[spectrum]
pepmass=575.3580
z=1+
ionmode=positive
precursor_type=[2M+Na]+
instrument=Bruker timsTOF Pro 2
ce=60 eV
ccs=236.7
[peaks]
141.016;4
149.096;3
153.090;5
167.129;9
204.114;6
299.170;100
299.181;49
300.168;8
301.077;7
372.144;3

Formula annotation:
C16H24N2O2
Note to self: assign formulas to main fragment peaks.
149.096 C10H13O+
Equivalents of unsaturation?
6
Top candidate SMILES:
COc1cccc(CC(C)NC(=O)NC2CC(C)C2)c1
